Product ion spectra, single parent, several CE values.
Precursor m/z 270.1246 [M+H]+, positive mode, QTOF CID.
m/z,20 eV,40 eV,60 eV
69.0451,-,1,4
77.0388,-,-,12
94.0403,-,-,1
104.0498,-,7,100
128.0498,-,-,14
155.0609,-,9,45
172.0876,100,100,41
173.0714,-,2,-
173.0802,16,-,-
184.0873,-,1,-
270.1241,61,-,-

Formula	C15H15N3O2
Smiles	O=C(Nc1ccnc(-c2ccccc2)n1)C1CCOC1
